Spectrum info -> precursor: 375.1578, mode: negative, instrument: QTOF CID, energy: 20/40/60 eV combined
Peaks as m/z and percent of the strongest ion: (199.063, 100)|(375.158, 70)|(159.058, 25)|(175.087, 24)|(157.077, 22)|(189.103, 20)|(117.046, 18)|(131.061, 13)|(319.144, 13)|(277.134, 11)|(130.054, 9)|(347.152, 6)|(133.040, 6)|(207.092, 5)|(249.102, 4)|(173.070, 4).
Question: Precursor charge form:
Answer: [M-H]-
Question: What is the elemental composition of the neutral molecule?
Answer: C20H20N6O2
Question: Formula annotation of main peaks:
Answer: 199.063 C10H7N4O-; 189.103 C11H13N2O-; 175.087 C10H11N2O-; 159.058 C9H7N2O-; 157.077 C10H9N2-; 131.061 C8H7N2-; 130.054 C8H6N2-; 117.046 C7H5N2-
Question: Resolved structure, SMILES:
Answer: Cc1ccccc1-c1nnn(CC(=O)N2c3ccccc3NC(=O)C2(C)C)n1
Question: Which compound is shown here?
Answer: 3,3-dimethyl-4-{2-[5-(2-methylphenyl)-2H-1,2,3,4-tetrazol-2-yl]acetyl}-1,2,3,4-tetrahydroquinoxalin-2-one
